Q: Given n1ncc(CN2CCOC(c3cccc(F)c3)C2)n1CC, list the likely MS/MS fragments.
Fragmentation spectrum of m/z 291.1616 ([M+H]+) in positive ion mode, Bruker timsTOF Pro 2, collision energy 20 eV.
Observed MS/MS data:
tall [> 30 %]: 194.0982	291.1621 | medium [5–30 %]: 263.1559	164.0877 | short [≤ 5 %]: 110.0723	98.0722
CCS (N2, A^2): 172.9
